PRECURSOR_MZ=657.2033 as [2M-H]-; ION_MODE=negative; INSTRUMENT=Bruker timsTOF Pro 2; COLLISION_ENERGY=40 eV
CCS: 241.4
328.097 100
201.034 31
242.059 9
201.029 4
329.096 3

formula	C13H19N3O5S
precursor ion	C26H37N6O10S2-
fragments	328.097 C13H18N3O5S-
smiles	C=C(C)CC(NS(=O)(=O)c1cnn(C2CCOC2)c1)C(=O)O
